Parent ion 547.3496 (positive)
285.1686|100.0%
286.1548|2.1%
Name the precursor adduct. [2M+Na]+. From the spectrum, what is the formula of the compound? C14H22N4O. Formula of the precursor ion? C28H44N8NaO2+. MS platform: Bruker timsTOF Pro 2. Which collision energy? 20 eV. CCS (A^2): 239.2.
